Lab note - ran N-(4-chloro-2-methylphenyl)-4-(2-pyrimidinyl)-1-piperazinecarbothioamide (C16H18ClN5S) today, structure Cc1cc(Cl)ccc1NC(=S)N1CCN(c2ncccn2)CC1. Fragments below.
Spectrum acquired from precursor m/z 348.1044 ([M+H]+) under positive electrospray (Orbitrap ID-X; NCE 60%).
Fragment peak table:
low abundance (up to 5%):
70.065 [C4H8N+] 80.049 95.060 96.055 [C4H6N3+] 138.010 [C7H5ClN+] 150.010 151.018 165.113 [C8H13N4+] 168.021
less abundant (5 to 30%):
148.087 [C8H10N3+] 183.998 [C8H7ClNS+]
abundant (over 30%):
122.071 [C6H8N3+]
